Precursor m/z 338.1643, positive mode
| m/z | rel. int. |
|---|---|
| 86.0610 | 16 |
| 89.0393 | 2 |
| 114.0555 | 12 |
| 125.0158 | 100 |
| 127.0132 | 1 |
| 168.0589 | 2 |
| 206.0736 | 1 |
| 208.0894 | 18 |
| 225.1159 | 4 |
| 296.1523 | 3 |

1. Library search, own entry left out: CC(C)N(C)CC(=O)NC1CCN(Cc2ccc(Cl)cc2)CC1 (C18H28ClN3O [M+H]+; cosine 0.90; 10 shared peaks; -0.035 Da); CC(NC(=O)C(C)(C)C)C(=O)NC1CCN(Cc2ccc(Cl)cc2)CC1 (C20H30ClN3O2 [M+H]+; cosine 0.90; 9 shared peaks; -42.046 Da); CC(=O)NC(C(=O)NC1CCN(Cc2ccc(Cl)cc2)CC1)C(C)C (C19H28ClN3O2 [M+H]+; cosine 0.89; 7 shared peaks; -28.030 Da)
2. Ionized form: [M+H]+
3. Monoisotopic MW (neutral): 337.1557
4. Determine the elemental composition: C17H24ClN3O2
5. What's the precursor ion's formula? C17H25ClN3O2+
6. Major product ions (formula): 208.0894 C12H15ClN+; 125.0158 C7H6Cl+; 86.0610 C4H8NO+
7. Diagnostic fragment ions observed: 125.0158 = chlorobenzyl
8. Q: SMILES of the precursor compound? c1cc(CN2CCC(NC(=O)CN(C)C(C)=O)CC2)ccc1Cl
9. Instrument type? Bruker timsTOF Pro 2
10. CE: 40 eV
11. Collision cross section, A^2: 179.7
